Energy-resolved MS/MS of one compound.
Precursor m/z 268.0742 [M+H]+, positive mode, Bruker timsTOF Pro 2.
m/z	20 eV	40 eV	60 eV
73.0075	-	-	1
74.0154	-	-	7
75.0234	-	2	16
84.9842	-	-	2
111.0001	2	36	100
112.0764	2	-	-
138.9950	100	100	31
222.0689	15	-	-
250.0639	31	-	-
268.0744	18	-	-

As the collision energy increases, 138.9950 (C7H4ClO+) gives way to 111.0001 (C6H4Cl+) as the dominant ion.
formula: C13H14ClNO3
smiles: O=C(O)C1CCCN(C(=O)c2ccccc2Cl)C1
